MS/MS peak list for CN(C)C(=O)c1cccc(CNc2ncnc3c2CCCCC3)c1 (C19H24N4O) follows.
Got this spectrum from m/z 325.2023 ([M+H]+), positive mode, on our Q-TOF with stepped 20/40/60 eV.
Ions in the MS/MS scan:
**MAJOR** 325.203,119.050,91.055
**MODERATE** 280.145,252.150
**MINOR** 162.093,225.139
Collision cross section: 182.9
